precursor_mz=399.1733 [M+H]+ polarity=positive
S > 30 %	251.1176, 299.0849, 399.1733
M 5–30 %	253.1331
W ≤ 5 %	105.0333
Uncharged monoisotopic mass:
398.1664
Provide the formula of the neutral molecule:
C22H26N2O3S
What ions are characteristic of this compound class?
105.0333 = benzoyl
Which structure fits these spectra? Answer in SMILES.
O=C(c1ccccc1)N1CCCc2ccc(NS(=O)(=O)C3CCCCC3)cc21
MS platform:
Orbitrap ID-X
CE:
20% (normalized)
